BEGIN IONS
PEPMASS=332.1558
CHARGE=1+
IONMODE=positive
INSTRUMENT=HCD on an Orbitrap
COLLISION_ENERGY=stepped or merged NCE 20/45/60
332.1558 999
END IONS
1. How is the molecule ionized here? [M+Na]+
2. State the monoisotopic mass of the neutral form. 309.1664
3. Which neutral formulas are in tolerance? C13H22F3N3O2 (+0.5 ppm), C14H26F2NO2P (-1.1 ppm), C11H19N9O2 (+1.3 ppm), C15H26ClF2NO (-1.7 ppm), C16H21F2N3O (+4.2 ppm); 10 CHNOPSFCl formulas within 5 ppm
4. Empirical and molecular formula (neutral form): C13H22F3N3O2
